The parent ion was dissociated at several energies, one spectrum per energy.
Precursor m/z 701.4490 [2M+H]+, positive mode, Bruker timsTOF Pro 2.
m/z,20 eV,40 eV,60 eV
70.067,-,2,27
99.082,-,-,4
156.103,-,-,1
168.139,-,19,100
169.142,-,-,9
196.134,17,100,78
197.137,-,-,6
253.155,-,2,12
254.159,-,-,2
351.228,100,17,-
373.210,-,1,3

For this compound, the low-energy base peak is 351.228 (C19H31N2O4+) and the high-energy base peak is 168.139 (C10H18NO+).
FORMULA: C19H30N2O4
SMILES: CC(C)(C)CC(=O)N1CCCC1C(=O)N1CCC2(CC1)CC2C(=O)O
